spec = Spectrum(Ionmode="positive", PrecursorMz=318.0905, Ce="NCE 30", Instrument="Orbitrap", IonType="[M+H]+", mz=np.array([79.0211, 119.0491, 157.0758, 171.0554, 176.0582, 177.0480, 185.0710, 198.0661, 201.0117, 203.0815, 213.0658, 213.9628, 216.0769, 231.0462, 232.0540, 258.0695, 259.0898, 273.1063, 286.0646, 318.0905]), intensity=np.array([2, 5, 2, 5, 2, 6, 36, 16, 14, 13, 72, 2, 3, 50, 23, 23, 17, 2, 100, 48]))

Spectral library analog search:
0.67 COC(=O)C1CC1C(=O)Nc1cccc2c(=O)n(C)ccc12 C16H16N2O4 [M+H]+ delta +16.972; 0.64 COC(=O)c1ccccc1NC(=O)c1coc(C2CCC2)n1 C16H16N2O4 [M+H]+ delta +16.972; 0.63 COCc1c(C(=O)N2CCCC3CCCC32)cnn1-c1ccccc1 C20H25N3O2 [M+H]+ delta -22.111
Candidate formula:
C15H15N3O3S
Which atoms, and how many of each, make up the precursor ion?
C15H16N3O3S+
Report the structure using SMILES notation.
c1cccc2[nH]c3c(=O)n(C)c(SC(C)C(=O)OC)nc3c12
